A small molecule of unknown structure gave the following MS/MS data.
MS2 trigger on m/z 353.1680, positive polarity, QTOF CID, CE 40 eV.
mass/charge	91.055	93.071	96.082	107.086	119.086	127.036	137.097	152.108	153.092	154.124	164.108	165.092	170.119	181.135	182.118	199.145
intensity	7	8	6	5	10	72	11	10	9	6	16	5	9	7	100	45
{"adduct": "[M+H]+", "neutral_mass": "352.1598", "precursor_ion": "C18H23F2N2O3+", "fragments": "199.145 C10H19N2O2+, 170.119 C9H16NO2+, 127.036 C7H5F2+, 96.082 C6H10N+, 91.055 C7H7+", "diagnostic_ions": "91.055 = benzyl/tropylium", "formula": "C18H22F2N2O3", "rdbe": "8", "groups": "amide, benzene ring, piperidine, aryl fluoride", "smiles": "NC(=O)C1CCOC1C1CCN(C(=O)Cc2ccc(F)cc2F)CC1"}
